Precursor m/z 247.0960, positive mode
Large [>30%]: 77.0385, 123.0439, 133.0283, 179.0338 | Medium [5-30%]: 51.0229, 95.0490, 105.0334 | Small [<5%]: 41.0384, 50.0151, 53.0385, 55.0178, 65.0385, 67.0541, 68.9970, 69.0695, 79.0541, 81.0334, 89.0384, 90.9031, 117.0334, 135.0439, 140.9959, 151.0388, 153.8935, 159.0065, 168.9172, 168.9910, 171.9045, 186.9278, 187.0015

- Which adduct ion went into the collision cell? [M+H]+
- Formula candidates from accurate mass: C14H14O4 (-2.0 ppm), C8H15N4O3P (+2.2 ppm), C15H15FS (+3.6 ppm), C7H11FN6O3 (+4.3 ppm); 9 CHNOPSFCl formulas within 5 ppm
- Composition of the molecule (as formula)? C14H14O4
- Identify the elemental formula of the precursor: C14H15O4+
- Can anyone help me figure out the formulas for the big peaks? 179.0338 C9H7O4+; 133.0283 C8H5O2+; 77.0385 C6H5+
- Assign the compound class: Coumarins and derivatives
- List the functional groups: phenol; benzene ring; prenyl
- SMILES: CC(C)=CCOc1cc2oc(=O)ccc2cc1O
- Compound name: Prenyletin
- MS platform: Orbitrap ID-X, MSn scans merged into one pseudo-MS2
- Which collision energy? merged NCE 15/20/40/60
